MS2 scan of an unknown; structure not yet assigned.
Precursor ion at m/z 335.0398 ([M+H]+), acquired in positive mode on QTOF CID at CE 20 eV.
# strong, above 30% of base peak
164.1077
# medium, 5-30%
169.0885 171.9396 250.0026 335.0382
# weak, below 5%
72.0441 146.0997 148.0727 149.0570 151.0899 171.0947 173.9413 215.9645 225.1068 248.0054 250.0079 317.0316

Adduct [M+H]+ -> M = 335.0398 - 1.0073 = 334.0325 Da
Allowing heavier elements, C15H15BrN2O2 fits at +2.5 ppm (RDBE 9).
Fragment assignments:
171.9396 C5H3BrNO+, loss of C10H13NO
164.1077 C10H14NO+, loss of C5H2BrNO
Structural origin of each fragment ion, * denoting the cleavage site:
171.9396 *C(=O)c1cc(Br)c[nH]1
164.1077 *N1CCOC(c2ccccc2)C1
Note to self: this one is O=C(c1cc(Br)c[nH]1)N1CCOC(c2ccccc2)C1, C15H15BrN2O2.
